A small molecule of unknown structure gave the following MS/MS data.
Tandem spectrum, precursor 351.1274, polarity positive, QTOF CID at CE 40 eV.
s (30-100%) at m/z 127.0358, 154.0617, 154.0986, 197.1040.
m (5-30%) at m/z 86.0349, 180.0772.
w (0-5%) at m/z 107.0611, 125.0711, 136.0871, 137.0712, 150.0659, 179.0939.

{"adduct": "[M+H]+", "formula": "C16H16F2N4O3", "smiles": "O=C(Cc1ccc(F)cc1F)N1CC2COCC2(c2nnc(N)o2)C1"}
